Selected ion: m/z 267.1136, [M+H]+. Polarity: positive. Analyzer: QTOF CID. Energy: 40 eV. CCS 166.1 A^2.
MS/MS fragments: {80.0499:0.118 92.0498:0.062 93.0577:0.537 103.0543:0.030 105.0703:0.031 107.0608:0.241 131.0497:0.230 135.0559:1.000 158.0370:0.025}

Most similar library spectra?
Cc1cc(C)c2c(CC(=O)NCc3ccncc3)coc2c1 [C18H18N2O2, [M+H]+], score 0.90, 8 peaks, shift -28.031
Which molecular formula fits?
C16H14N2O2
Major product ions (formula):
135.0559 C7H7N2O+, 131.0497 C9H7O+, 107.0608 C6H7N2+, 105.0703 C8H9+, 103.0543 C8H7+, 93.0577 C6H7N+, 92.0498 C6H6N+, 80.0499 C5H6N+
Seeing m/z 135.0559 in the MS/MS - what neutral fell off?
C9H8O
2D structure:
O=C(Cc1cc2ccccc2o1)NCc1ccncc1
